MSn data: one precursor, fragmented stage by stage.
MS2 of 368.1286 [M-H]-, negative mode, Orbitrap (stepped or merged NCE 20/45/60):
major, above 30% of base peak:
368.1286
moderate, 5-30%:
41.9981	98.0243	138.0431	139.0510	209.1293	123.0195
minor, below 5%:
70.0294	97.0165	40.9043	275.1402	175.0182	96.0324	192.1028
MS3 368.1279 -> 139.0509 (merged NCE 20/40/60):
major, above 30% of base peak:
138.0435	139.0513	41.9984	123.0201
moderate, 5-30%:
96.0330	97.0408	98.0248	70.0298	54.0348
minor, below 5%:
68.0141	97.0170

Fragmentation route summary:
C16H22N3O5S- -(C10H15NO3S)-> C6H7N2O2-
Candidate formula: C16H23N3O5S. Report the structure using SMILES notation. Cc1noc(C)c1S(=O)(=O)NC(=O)C1CC(=O)N(C2CCCCC2)C1.
